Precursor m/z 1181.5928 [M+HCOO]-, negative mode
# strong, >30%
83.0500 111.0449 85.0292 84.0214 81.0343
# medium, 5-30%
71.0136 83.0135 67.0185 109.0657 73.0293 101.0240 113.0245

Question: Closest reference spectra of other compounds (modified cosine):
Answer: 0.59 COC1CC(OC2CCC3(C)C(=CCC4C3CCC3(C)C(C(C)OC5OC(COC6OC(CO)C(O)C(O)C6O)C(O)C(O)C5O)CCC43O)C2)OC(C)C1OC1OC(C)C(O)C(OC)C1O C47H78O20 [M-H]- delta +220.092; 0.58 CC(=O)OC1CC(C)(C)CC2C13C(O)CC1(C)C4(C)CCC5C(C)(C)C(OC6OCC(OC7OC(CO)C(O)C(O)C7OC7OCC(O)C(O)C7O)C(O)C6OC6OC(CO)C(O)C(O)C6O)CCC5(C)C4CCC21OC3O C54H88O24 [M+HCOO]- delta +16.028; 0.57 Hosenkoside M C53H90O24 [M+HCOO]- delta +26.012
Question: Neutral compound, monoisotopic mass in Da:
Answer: 1136.5979
Question: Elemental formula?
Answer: C55H92O24
Question: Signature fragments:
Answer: 113.0245 = hexuronic-acid or hexose ring fragment
Question: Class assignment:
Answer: Steroids and steroid derivatives / Steroidal glycosides
Question: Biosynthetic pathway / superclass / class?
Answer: Terpenoids / Steroids / Pregnane steroids
Question: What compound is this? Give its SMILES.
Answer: C1C(OC2CCC3(C)C(=CCC4(O)C3C(O)C(O)C3(C)C(C(C)O)CCC43O)C2)OC(C)C(OC2CC(OC)C(OC3CC(OC)C(OC4OC(C)C(OC5OC(CO)C(O)C(O)C5O)C(OC)C4O)C(C)O3)C(C)O2)C1OC
Question: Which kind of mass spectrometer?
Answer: Orbitrap ID-X
Question: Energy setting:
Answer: stepped or merged NCE 15/20/60
